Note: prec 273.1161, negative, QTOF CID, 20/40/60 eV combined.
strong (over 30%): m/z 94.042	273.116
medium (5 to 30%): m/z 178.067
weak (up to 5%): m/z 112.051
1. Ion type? [M-H]-
2. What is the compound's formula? C14H15FN4O
3. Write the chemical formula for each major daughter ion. 178.067 C10H9FNO-
4. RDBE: 9
5. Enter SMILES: CC(NC(=O)C1(c2cccc(F)c2)CC1)c1nc[nH]n1
6. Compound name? 1-(3-fluorophenyl)-N-[1-(1H-1,2,4-triazol-3-yl)ethyl]cyclopropane-1-carboxamide
